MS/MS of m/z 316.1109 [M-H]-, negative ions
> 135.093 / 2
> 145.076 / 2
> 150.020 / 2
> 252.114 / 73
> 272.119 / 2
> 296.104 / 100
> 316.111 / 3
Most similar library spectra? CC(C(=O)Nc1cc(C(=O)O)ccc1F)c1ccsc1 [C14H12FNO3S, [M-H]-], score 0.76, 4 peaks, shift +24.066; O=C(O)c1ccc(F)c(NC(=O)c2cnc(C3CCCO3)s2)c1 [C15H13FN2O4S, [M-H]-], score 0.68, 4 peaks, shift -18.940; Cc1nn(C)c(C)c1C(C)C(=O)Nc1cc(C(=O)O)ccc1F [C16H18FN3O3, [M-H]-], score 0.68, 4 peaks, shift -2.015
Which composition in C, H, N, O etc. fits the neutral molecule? C16H16FN3O3
Functional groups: carboxylic acid; amide; benzene ring; pyrimidine; aryl fluoride
Structure, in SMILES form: Cc1ncc(C(=O)Nc2cc(C(=O)O)ccc2F)c(C(C)C)n1
Instrument: Bruker timsTOF Pro 2
Energy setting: 20 eV
CCS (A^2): 253.5
